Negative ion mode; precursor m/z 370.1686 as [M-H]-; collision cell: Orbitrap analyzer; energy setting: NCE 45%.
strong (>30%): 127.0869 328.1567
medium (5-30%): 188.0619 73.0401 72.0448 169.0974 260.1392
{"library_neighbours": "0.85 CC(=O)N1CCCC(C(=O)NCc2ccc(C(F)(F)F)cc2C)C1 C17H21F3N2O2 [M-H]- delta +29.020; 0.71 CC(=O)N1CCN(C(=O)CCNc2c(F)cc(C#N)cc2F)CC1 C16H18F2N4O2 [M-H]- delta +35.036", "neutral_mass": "371.1758", "formula": "C19H22FN5O2", "rdbe": "11", "smiles": "CC(=O)NCC(=O)NC1CCN(c2ccc(-c3cccc(F)c3)nn2)CC1"}
